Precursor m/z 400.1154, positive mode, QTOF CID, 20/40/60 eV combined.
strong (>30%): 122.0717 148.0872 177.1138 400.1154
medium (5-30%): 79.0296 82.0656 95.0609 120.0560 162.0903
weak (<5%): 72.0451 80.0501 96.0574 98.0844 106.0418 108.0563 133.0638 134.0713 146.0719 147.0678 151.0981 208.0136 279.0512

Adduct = [M+H]+
Neutral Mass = 399.1074
Precursor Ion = C17H18ClF3N5O+
Formula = C17H17ClF3N5O
Smiles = O=C(CN1CCN(c2cnccn2)CC1)Nc1ccc(Cl)c(C(F)(F)F)c1
